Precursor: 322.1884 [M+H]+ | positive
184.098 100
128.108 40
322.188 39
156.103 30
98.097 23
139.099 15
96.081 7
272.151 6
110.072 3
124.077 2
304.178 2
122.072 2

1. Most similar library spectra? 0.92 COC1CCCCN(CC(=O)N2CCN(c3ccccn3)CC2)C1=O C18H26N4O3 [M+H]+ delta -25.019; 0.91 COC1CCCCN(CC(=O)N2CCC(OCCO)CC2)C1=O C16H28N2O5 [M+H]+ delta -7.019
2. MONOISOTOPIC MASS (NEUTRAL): 321.1801
3. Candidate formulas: C14H28ClN3O3 (-2.5 ppm), C15H23N5O3 (+3.2 ppm), C15H31NO2S2 (+4.7 ppm), C12H27N5O3S (-7.3 ppm), C15H26ClF2N3 (+8.7 ppm); 17 CHNOPSFCl formulas within 10 ppm
4. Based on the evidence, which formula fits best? C15H23N5O3
5. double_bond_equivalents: 7
6. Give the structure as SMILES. COC1CCCCN(CC(=O)NCc2nncn2C2CC2)C1=O
7. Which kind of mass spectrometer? Bruker timsTOF Pro 2
8. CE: 20/40/60 eV combined
9. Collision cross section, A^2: 173.4
